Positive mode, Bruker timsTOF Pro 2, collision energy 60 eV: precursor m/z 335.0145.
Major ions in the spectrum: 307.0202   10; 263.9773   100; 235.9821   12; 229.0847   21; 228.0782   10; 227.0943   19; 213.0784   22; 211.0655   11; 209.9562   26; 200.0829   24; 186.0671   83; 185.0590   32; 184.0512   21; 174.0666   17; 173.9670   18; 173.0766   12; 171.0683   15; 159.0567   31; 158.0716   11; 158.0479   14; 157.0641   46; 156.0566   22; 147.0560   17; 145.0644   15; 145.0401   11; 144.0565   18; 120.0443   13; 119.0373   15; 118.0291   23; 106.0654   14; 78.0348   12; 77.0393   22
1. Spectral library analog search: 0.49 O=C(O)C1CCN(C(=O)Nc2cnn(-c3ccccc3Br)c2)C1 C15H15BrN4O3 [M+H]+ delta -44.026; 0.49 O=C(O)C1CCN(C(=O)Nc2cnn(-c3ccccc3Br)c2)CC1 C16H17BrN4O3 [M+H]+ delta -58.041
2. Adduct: [M+H]+
3. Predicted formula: C13H11BrN4O2
4. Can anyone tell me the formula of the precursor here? C13H12BrN4O2+
5. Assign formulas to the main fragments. 263.9773 C10H7BrN3O+; 186.0671 C10H8N3O+; 159.0567 C9H7N2O+
6. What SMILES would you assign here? CC1Oc2ccc(Nc3ncncc3Br)cc2NC1=O
